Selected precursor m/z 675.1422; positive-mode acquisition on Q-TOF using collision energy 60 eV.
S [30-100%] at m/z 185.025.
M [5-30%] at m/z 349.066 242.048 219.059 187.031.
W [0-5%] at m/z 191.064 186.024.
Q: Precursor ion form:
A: [2M+Na]+
Q: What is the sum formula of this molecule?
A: C14H18N2O3S2
Q: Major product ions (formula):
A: 191.064 C10H11N2S+; 187.031 C8H8N2NaS+; 185.025 C6H10NaO3S+
Q: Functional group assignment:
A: amide, sulfone, benzene ring, thiazole
Q: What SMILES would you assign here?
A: CCCS(=O)(=O)C(C)C(=O)N(C)c1nc2ccccc2s1
Q: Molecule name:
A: N-(1,3-benzothiazol-2-yl)-N-methyl-2-(propane-1-sulfonyl)propanamide
